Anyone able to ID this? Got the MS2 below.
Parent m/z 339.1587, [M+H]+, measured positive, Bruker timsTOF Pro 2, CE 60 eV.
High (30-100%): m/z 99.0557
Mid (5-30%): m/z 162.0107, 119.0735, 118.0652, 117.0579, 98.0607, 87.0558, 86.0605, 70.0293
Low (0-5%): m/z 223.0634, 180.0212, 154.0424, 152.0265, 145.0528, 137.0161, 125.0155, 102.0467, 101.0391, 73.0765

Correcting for [M+H]+, the parent compound comes out at 339.1587 - 1.0073 = 338.1514 Da.
Of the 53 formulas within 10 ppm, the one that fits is C16H23ClN4O2 (+1.4 ppm, RDBE 7).
Key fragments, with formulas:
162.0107 C9H5ClN+, loss of C7H19N3O2
117.0579 C8H7N+, loss of C8H17ClN3O2
99.0557 C4H7N2O+, loss of C12H17ClN2O
87.0558 C3H7N2O+, loss of C13H17ClN2O
86.0605 C4H8NO+, loss of C12H16ClN3O
Correct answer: CN(C)C(CNC(=O)N1CCNC(=O)CC1)c1ccc(Cl)cc1 with formula C16H23ClN4O2
